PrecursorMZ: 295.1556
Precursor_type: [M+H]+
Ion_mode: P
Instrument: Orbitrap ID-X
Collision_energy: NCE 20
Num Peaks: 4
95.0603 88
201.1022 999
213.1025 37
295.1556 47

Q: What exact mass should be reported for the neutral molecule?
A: 294.1481
Q: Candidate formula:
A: C17H18N4O
Q: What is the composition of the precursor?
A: C17H19N4O+
Q: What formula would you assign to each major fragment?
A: 213.1025 C13H13N2O+, 201.1022 C12H13N2O+, 95.0603 C5H7N2+
Q: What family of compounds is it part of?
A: Organoheterocyclic compounds > Indoles and derivatives > N-alkylindoles
Q: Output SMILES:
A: Cc1[nH]cnc1CN1CCc2c(c3ccccc3n2C)C1=O
Q: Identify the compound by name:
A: alosetron
